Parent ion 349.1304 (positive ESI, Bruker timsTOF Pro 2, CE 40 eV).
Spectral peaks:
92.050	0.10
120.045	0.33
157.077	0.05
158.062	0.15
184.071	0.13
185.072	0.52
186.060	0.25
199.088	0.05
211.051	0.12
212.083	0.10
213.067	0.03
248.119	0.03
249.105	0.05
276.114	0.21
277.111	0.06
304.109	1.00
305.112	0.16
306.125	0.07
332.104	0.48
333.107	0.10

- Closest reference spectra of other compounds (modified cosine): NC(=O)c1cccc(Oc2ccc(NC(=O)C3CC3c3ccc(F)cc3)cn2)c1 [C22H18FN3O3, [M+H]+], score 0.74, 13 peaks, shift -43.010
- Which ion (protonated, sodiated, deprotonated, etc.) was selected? [M+H]+
- Monoisotopic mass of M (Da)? 348.1222
- Formulas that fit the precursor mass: C16H25FO3S2 (+0.6 ppm), C18H24Cl2F2 (+2.3 ppm), C19H16N4O3 (+2.5 ppm), C13H18F2N4O5 (-4.0 ppm), C16H17F5N2O (-8.6 ppm); 88 CHNOPSFCl formulas within 10 ppm
- From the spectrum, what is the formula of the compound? C19H16N4O3
- Detected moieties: amide, benzene ring, pyridine
- SMILES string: c1cc(Oc2ccc(NC(=O)c3ccc(C)nc3)cn2)cc(C(N)=O)c1
